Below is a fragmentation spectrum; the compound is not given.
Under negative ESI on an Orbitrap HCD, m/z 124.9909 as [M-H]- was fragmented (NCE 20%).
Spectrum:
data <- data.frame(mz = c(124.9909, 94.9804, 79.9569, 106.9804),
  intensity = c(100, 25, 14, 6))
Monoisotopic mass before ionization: 125.9987. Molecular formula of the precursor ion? C2H5O4S-. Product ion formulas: 106.9804 C2H3O3S-, 94.9804 CH3O3S-, 79.9569 O3S-. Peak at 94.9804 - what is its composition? CH3O3S-. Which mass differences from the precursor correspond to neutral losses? H2O (water) to 106.9804; CH2O (formaldehyde) to 94.9804. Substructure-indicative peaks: 79.9569 = SO3 radical anion. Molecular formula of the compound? C2H6O4S. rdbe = 0. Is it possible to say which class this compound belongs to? Organic acids and derivatives > Organic sulfonic acids and derivatives > Organosulfonic acids and derivatives. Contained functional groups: alcohol; sulfonic acid. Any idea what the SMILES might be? O=S(=O)(O)CCO. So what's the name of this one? Isethionic acid.
